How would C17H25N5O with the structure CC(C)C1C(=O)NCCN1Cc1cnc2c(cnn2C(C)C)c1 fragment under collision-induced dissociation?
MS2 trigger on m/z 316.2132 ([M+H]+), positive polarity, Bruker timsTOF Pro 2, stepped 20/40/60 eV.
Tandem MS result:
# WEAK (up to 5%)
316.2155 [C17H26N5O+]
# MEDIUM (5 to 30%)
134.0721 [C7H8N3+]	176.1192 [C10H14N3+]
# STRONG (over 30%)
132.0564 [C7H6N3+]	174.1029 [C10H12N3+]
CCS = 181.0
